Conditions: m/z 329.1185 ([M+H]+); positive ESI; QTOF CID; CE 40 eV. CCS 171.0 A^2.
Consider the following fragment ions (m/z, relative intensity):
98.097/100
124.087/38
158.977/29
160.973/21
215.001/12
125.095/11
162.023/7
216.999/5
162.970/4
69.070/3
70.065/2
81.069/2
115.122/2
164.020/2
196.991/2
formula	C16H22Cl2N2O
smiles	CC1CC(N)CCN1C(=O)CCCc1ccc(Cl)c(Cl)c1
